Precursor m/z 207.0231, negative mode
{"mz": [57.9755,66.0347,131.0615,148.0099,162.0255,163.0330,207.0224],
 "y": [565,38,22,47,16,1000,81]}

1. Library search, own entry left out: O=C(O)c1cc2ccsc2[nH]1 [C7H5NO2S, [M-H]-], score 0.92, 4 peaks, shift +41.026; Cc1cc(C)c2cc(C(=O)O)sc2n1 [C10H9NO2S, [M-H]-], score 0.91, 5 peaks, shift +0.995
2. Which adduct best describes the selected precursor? [M-H]-
3. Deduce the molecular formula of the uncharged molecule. C9H8N2O2S
4. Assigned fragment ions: 163.0330 C8H7N2S-; 148.0099 C7H4N2S-; 66.0347 C4H4N-
5. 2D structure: c1[nH]cc(C(=O)O)c1-c1scnc1C
6. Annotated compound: 4-(4-methyl-1,3-thiazol-5-yl)-1H-pyrrole-3-carboxylic acid
7. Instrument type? Orbitrap ID-X
8. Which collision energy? stepped or merged NCE 20/30/60
